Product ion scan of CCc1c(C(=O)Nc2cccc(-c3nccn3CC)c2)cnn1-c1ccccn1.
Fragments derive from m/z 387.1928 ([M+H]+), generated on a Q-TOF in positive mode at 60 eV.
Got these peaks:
n, Product m/z, Relative, Ion
1, 78.0348, 0.38, C5H4N+
2, 145.0769, 0.77, C9H9N2+
3, 155.0615, 0.30, C10H7N2+
4, 157.0653, 0.19, 
5, 172.0878, 0.52, C10H10N3+
6, 186.0667, 0.61, C10H8N3O+
7, 200.0824, 1.00, C11H10N3O+
8, 214.0982, 0.23, C12H12N3O+
